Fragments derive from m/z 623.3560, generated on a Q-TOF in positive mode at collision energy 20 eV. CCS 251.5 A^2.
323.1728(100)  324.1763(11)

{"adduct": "[2M+Na]+", "formula": "C18H24N2O2", "precursor_ion": "C36H48N4NaO4+", "rdbe": "8"}
